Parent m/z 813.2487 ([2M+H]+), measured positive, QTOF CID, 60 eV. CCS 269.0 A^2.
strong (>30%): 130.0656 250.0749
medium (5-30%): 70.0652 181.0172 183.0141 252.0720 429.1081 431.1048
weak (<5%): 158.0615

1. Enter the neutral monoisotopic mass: 406.1197
2. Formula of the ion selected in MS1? C44H39Cl2N8O4+
3. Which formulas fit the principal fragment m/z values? 250.0749 C12H13ClN3O+, 181.0172 C8H6ClN2O+, 130.0656 C9H8N+
4. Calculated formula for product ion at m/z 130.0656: C9H8N+
5. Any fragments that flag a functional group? 130.0656 = indolylmethyl (quinolinium)
6. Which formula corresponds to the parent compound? C22H19ClN4O2
7. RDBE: 15
8. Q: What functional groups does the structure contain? amide, benzene ring, indole, aryl chloride
9. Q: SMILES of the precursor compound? O=C(Cc1c[nH]c2ccccc12)N(Cc1nnc(-c2ccccc2Cl)o1)C1CC1
